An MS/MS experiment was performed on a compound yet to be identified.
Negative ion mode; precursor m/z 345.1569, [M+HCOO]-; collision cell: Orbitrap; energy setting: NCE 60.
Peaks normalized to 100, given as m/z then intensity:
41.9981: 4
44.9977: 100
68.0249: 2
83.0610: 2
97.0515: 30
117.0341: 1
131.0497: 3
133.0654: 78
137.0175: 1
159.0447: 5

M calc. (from [M+HCOO]-): 345.1569 - 44.9982 = 300.1587 Da
formula_candidates=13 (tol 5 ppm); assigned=C16H20N4O2; error=+0.2 ppm; rdbe=9
Interpreting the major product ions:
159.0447 C10H7O2-, loss of C7H14N4O2
133.0654 C9H9O-, loss of C8H12N4O3
131.0497 C9H7O-, loss of C8H14N4O3
97.0515 C3H5N4-, loss of C14H16O4
41.9981 CNO-, loss of C16H21N3O3; cyanate
Fragment-to-structure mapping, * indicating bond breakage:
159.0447 *C(=O)C1CCOc2ccccc21
133.0654 *C1CCOc2ccccc21
131.0497 *C1CCOc2ccccc21
97.0515 *NCc1nncn1*
In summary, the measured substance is CC(C)n1cnnc1CNC(=O)C1CCOc2ccccc21, of composition C16H20N4O2.
